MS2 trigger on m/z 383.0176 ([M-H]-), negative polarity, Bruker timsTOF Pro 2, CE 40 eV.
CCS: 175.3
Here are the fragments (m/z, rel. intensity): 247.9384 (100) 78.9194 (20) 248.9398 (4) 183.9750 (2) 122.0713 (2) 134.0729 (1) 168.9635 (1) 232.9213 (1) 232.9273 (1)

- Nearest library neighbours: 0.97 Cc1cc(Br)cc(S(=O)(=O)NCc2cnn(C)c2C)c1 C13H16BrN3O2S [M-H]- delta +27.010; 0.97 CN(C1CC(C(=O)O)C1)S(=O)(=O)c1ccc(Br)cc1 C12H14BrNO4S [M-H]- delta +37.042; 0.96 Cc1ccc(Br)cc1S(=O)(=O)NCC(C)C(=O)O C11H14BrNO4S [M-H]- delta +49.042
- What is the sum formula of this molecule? C14H17BrN4O2S
- Main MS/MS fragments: 247.9384 C7H7BrNO2S-; 78.9194 Br-
- Canonical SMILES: Cc1cc(Br)ccc1S(=O)(=O)N1CCCCC1c1nc[nH]n1
- Known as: 1-(4-bromo-2-methylbenzenesulfonyl)-2-(1H-1,2,4-triazol-3-yl)piperidine
